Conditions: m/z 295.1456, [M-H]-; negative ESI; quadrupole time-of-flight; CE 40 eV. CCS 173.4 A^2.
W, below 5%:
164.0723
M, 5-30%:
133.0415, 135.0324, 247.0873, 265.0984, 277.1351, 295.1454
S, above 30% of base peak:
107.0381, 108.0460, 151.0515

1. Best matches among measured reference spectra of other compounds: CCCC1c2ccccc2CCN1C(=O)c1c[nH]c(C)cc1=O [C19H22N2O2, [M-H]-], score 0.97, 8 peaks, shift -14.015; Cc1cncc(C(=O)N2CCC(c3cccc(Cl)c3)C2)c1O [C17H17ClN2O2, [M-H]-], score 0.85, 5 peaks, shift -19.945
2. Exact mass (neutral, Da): 296.1525
3. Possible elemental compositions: C9H22FN6O2P (+1.0 ppm), C18H20N2O2 (+1.3 ppm), C10H24N4O4S (+3.5 ppm); 24 CHNOPSFCl formulas within 10 ppm
4. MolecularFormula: C18H20N2O2
5. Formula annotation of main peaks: 265.0984 C16H13N2O2-, 151.0515 C7H7N2O2-, 135.0324 C7H5NO2-, 108.0460 C6H6NO-, 107.0381 C6H5NO-
6. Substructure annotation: amide, benzene ring, pyridine
7. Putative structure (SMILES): CCC1c2ccccc2CCN1C(=O)c1c[nH]c(C)cc1=O
